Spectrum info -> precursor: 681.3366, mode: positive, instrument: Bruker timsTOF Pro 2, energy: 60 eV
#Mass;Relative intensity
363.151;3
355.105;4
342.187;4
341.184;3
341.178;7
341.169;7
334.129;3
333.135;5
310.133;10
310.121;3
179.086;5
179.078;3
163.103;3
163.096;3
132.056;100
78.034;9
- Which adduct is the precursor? [2M+H]+
- What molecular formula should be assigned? C17H20N6O2
- double_bond_equivalents: 11
- Deduced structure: CC1Cc2c(C(=O)N(C)Cc3nnc4ccccn34)n[nH]c2C(C)O1
